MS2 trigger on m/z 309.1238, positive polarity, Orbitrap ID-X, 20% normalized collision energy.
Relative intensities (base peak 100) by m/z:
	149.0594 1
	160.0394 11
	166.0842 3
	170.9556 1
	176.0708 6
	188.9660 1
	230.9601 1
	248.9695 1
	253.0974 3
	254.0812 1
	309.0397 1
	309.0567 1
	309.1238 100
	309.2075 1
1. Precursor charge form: [M+H]+
2. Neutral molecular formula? C18H16N2O3
3. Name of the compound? N-[4-(8-methyl-4-oxo-4H-3,1-benzoxazin-2-yl)phenyl]propanamide
4. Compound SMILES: CCC(=O)Nc1ccc(-c2nc3c(C)cccc3c(=O)o2)cc1
